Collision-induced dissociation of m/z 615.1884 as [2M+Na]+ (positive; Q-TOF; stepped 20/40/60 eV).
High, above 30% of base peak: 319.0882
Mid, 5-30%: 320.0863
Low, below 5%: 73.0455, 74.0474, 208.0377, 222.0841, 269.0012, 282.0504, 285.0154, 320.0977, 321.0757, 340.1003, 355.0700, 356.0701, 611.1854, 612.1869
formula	C14H17FN2O2S
fragments	319.0882 C14H17FN2NaO2S+
name	(2R)-N-({4-fluoro-2-[(methylsulfanyl)methyl]phenyl}methyl)-5-oxopyrrolidine-2-carboxamide
smiles	c1(CSC)cc(F)ccc1CNC(=O)C1CCC(=O)N1
